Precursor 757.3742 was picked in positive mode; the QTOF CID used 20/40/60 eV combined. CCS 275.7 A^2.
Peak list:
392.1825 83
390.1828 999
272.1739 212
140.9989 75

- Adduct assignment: [2M+Na]+
- neutral_monoisotopic_mass: 367.1930
- Elemental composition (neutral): C18H29N3O3S
- MS2 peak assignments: 272.1739 C14H23N3NaO+; 140.9989 C4H6NaO2S+
- Structure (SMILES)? O=S1(=O)CCC(n2nc(C)cc2NC(=O)CCCC2CCCCC2)C1
